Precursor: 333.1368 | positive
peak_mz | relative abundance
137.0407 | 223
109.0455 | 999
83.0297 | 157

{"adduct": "[M+H]+", "candidate_formulas": "C11H20F4N4OS (+0.4 ppm), C16H17FN4O3 (+3.2 ppm), C11H23F2N2O5P (-5.2 ppm), C19H16N4O2 (+6.6 ppm); 65 CHNOPSFCl formulas within 10 ppm", "formula": "C16H17FN4O3", "fragments": "137.0407 C8H6FO+, 109.0455 C7H6F+", "groups": "amide, benzene ring, pyrrolidine, aryl fluoride", "smiles": "Cc1c(F)cccc1C(=O)N1CC2COCC2(c2nnc(N)o2)C1", "instrument": "Bruker timsTOF Pro 2", "collision_energy": "60 eV"}
